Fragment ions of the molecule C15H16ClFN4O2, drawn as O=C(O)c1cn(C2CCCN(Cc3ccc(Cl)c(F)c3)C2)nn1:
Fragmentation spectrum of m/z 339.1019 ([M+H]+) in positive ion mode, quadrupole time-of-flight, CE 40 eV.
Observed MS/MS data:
strong (>30%): 143.0063 [C7H5ClF+]
medium (5-30%): 226.0797 [C12H14ClFN+] 124.0997
weak (<5%): 107.0295 [C7H4F+] 95.0600 81.0450
